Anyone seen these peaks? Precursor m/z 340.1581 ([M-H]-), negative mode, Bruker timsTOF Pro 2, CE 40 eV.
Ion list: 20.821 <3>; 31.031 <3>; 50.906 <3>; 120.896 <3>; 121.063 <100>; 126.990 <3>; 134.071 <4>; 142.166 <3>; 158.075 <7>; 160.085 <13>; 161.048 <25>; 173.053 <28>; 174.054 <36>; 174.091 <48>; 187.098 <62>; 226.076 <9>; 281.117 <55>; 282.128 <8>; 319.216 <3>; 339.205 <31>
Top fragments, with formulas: 173.053 C10H6FN2-
Annotate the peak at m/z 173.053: C10H6FN2-
Identify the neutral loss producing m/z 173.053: C8H13N3O
Deduce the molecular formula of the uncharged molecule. C18H20FN5O
Proposed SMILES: COC1CC(c2nc(C3CC3)n[nH]2)N(Cc2ccc(F)cc2C#N)C1
